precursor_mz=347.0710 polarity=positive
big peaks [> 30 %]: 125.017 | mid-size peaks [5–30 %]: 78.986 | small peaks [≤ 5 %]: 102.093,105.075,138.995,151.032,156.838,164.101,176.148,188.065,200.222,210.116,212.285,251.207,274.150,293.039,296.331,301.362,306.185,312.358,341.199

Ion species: [M+H]+
Which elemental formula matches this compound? C16H12ClFN4O2
Structural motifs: amide; aniline nitrogen; benzene ring; aryl fluoride; aryl chloride
Best-matching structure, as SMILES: NC(=O)c1cc(NCc2noc(-c3cccc(Cl)c3)n2)ccc1F
Instrument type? Bruker timsTOF Pro 2
Which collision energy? 40 eV
CCS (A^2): 203.3
